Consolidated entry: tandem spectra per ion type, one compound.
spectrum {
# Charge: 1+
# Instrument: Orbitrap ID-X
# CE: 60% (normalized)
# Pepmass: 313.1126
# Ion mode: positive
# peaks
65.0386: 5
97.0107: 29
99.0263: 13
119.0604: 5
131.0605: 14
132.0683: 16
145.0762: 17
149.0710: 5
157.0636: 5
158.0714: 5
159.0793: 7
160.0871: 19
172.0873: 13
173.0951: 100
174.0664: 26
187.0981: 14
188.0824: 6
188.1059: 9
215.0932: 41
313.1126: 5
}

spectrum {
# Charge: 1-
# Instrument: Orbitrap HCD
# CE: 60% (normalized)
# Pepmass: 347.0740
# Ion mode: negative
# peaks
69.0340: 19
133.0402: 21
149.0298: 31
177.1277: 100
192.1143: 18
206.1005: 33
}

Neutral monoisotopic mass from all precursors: 312.1053 from 313.1126 as [M+H]+, 312.1046 from 347.0740 as [M+Cl]-.
Question: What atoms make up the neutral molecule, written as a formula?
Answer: C16H16N4OS
Question: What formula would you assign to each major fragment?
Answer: from the [M+H]+ precursor, 215.0932 C11H11N4O+, 187.0981 C10H11N4+, 160.0871 C9H10N3+, 132.0683 C8H8N2+, 97.0107 C5H5S+
Question: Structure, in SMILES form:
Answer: C(=O)(Cc1cccs1)NCc1ccnc(-c2cnn(C)c2)c1
